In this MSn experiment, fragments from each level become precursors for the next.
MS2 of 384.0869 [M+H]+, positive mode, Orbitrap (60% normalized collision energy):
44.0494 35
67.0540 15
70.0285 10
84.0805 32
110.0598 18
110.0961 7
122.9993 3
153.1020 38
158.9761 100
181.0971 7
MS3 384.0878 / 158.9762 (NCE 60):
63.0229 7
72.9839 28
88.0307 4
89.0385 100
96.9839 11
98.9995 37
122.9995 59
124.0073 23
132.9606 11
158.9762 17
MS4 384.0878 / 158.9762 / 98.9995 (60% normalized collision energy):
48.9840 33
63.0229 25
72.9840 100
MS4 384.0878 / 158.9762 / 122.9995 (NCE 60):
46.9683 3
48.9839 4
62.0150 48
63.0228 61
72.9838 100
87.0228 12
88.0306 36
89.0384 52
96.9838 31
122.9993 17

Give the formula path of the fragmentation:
C17H20Cl2N3O3+, minus C10H15N3O3 gives C7H5Cl2+, minus C2HCl gives C5H4Cl+
C17H20Cl2N3O3+, minus C10H15N3O3 gives C7H5Cl2+, minus ClH gives C7H4Cl+
What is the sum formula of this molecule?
C17H19Cl2N3O3
SMILES:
CC(C(=O)NCc1ccc(Cl)cc1Cl)N1C(=O)NC2(CCCC2)C1=O
Give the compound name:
N-[(2,4-dichlorophenyl)methyl]-2-{2,4-dioxo-1,3-diazaspiro[4.4]nonan-3-yl}propanamide
